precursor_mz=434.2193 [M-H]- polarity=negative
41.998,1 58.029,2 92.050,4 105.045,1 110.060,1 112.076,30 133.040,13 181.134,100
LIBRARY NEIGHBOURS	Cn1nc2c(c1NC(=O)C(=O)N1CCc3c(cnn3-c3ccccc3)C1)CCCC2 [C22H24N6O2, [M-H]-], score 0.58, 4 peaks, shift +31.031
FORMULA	C24H29N5O3
NAME	N3-(CYCLOPROPYLMETHYL)-N1-{4-[(PHENYLCARBAMOYL)AMINO]PHENYL}PIPERIDINE-1,3-DICARBOXAMIDE
SMILES	O=C(Nc1ccccc1)Nc1ccc(NC(=O)N2CCCC(C(=O)NCC3CC3)C2)cc1
INSTRUMENT	Orbitrap ID-X
COLLISION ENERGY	NCE 60
